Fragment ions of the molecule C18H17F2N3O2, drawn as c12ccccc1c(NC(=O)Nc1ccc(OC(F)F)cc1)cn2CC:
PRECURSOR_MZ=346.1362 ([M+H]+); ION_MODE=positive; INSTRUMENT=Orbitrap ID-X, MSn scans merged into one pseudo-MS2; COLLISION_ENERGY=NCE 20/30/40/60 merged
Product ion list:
picco 161.1072 int. 100.0 / picco 160.0568 int. 92.6 / picco 346.1360 int. 45.8 / picco 132.0681 int. 41.8 / picco 110.0599 int. 40.4 / picco 65.0385 int. 28.5 / picco 133.0759 int. 23.7 / picco 106.0650 int. 23.2 / picco 159.0916 int. 22.2 / picco 92.0494 int. 20.0 / picco 93.0572 int. 19.2 / picco 104.0494 int. 16.2 / picco 187.0866 int. 14.8 / picco 131.0603 int. 11.8 / picco 79.0541 int. 10.5 / picco 93.0334 int. 7.5
